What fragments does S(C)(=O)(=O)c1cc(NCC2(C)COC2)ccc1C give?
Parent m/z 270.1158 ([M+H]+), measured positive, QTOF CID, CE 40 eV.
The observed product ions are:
m=198.059 i=0.37; m=172.113 i=0.27; m=158.097 i=0.79; m=145.089 i=0.34; m=144.081 i=0.65; m=131.073 i=1.00; m=130.066 i=0.46; m=119.073 i=0.27
